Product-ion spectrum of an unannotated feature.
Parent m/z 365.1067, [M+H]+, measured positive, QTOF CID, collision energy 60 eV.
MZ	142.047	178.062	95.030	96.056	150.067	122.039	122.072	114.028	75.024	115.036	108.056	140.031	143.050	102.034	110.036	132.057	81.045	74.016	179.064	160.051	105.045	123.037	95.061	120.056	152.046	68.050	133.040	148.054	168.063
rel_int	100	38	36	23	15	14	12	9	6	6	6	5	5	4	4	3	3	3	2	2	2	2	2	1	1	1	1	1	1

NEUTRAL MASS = 364.0983
PRECURSOR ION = C16H15F2N4O4+
FRAGMENTS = 150.067 C7H8N3O+; 142.047 C7H6F2N+; 140.031 C7H4F2N+; 122.072 C6H8N3+; 122.039 C7H5FN+; 115.036 C6H5F2+; 102.034 C7H4N+; 95.030 C6H4F+
FORMULA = C16H14F2N4O4
RDBE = 11
GROUPS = carboxylic acid; amide; lactam; benzene ring; pyrazole; aryl fluoride
SMILES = c1(F)ccc(N2CC(C(=O)Nc3ccn(CC(=O)O)n3)CC2=O)c(F)c1
